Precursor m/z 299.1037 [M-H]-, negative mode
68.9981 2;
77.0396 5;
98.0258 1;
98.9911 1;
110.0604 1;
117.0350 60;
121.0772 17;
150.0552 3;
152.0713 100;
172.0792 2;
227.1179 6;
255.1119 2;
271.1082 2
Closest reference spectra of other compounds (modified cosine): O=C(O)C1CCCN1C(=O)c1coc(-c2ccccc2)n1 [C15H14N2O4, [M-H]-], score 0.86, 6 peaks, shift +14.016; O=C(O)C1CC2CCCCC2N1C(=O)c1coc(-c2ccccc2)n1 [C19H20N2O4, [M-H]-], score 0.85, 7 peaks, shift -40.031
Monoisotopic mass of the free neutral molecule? 300.1110
Candidate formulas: C16H16N2O4 (-0.1 ppm), C11H25ClN2OS2 (+4.3 ppm), C13H23ClF2OS (-5.5 ppm), C14H21O5P (-5.6 ppm), C14H15F3N2O2 (+8.0 ppm); 43 CHNOPSFCl formulas within 10 ppm
Molecular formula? C16H16N2O4
Which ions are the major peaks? 227.1179 C14H15N2O-, 121.0772 C7H9N2-, 77.0396 C6H5-
Any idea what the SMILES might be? C1CCC(C(=O)O)N(C(=O)c2coc(-c3ccccc3)n2)C1
Instrument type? Bruker timsTOF Pro 2
CE: 40 eV
CCS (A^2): 177.2
